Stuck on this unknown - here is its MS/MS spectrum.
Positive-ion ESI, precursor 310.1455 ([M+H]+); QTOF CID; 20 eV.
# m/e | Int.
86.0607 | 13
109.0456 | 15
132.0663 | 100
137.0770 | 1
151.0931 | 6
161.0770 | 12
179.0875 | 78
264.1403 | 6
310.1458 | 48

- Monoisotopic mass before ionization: 309.1376
- What's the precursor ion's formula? C16H21FNO4+
- Product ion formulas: 264.1403 C15H19FNO2+; 179.0875 C11H12FO+; 161.0770 C11H10F+; 151.0931 C10H12F+; 132.0663 C5H10NO3+; 109.0456 C7H6F+; 86.0607 C4H8NO+
- Give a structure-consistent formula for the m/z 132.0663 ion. C5H10NO3+
- Losses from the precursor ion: CH2O2 (formic acid (or H2O + CO)) to 264.1403
- Which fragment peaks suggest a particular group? 109.0456 = fluorobenzyl
- Formula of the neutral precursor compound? C16H20FNO4
- how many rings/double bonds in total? 7
- Moieties: carboxylic acid, amide, benzene ring, morpholine, aryl fluoride
- Candidate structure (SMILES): c1(CC(C)CC(=O)N2CCOC(C(=O)O)C2)cccc(F)c1
- Compound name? 4-[4-(3-fluorophenyl)-3-methylbutanoyl]morpholine-2-carboxylic acid
